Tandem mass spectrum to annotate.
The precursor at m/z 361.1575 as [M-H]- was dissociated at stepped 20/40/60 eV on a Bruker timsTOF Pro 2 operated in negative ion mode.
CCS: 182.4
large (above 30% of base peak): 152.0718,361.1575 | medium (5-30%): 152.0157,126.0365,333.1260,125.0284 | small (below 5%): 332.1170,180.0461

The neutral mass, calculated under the [M-H]- assumption, is 361.1575 + 1.0073 = 362.1648 Da.
With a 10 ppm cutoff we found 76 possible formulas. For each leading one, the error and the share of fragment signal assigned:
C16H24F2N2O5 -1.5 ppm, 100%
C19H23FN2O4 +1.6 ppm, 100%
C15H22N8OS +2.9 ppm, 100%
C22H22N2O3 +4.8 ppm, 100%
The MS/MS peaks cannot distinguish C19H23FN2O4 from C22H22N2O3. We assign C19H23FN2O4 (+1.6 ppm error, RDBE 9).
Annotated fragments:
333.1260 C17H18FN2O4-, loss of ethylene (C2H4)
152.0718 C8H10NO2-, loss of C11H12FNO2
152.0157 C7H3FNO2-, loss of C12H19NO2
126.0365 C6H5FNO-, loss of C13H17NO3
125.0284 C6H4FNO-, loss of C13H18NO3
Confirmed: CCOc1cc(F)ccc1NC(=O)C(C)N1C(=O)C2CCCCC2C1=O (C19H23FN2O4).
